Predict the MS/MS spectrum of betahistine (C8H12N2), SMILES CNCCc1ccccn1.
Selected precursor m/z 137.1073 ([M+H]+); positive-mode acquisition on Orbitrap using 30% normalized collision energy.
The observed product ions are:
**Intense (> 30 %)** 44.0493, 94.0648
**Moderate (5–30 %)** 106.0648
**Faint (≤ 5 %)** 137.1071
